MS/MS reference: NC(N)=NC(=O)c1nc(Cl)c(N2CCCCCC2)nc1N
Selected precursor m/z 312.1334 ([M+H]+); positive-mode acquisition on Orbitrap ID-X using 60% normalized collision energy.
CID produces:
# Dominant
129.0213, 183.0684
# Intermediate
147.0917, 271.0958
# Minor
55.0542, 79.0541, 115.0057, 253.0851
